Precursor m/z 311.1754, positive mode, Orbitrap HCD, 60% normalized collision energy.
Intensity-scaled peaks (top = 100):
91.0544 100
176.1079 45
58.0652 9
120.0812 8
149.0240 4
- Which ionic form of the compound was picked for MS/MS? [M+H]+
- neutral_monoisotopic_mass: 310.1681
- Candidate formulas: C19H22N2O2 (0.0 ppm), C9H20F2N8O2 (+1.3 ppm), C14H23ClN6 (+2.7 ppm), C14H22F4N2O (+4.2 ppm); 13 CHNOPSFCl formulas within 5 ppm
- Formula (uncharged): C19H22N2O2
- Composition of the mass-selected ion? C19H23N2O2+
- Predicted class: Benzene and substituted derivatives
- Give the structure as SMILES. O=C(Cc1ccccc1)NCCCNC(=O)Cc1ccccc1
